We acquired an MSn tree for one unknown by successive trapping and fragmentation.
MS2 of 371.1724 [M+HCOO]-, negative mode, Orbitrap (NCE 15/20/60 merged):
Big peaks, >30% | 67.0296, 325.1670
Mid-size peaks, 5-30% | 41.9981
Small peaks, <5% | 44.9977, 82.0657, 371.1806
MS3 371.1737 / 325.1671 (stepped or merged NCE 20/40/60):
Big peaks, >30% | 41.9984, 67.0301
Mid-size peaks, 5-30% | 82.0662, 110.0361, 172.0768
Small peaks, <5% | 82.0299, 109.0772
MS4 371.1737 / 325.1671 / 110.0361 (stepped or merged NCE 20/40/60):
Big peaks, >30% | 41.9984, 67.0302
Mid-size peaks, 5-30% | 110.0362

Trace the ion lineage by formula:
C19H23N4O4-, minus CH2O2 gives C18H21N4O2-, minus C14H17NO gives C4H4N3O-
- Molecular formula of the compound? C18H22N4O2
- Give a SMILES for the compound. CC(C)n1nccc1C(=O)NC1CCC(=O)NC1c1ccccc1
